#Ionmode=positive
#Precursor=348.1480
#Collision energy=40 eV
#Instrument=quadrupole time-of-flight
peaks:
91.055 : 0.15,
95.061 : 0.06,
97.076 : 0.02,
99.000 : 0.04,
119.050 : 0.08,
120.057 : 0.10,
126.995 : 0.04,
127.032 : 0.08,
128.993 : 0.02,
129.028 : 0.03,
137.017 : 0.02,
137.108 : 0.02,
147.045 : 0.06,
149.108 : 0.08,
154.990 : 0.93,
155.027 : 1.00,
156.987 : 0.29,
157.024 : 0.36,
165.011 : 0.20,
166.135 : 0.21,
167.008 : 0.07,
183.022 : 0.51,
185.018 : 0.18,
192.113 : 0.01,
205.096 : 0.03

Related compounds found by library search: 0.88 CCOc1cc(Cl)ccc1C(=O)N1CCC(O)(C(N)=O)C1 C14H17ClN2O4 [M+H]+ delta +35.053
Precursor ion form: [M+H]+
Which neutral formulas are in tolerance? C18H22ClN3O2 (+1.9 ppm), C13H23Cl2N7 (+4.4 ppm), C10H23F2N5O4S (-9.1 ppm); 66 CHNOPSFCl formulas within 10 ppm
Formula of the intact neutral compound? C18H22ClN3O2
Fragment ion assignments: 183.022 C9H8ClO2+; 166.135 C9H16N3+; 165.011 C9H6ClO+; 155.027 C8H8ClO+; 154.990 C7H4ClO2+
What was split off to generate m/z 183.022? C9H15N3
What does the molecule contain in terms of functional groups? amide, benzene ring, pyrrolidine, pyrazole, aryl chloride
Structure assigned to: 4-{[1-(4-chloro-2-ethoxybenzoyl)pyrrolidin-3-yl]methyl}-1-methyl-1H-pyrazole
Molecular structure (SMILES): CCOc1cc(Cl)ccc1C(=O)N1CCC(Cc2cnn(C)c2)C1
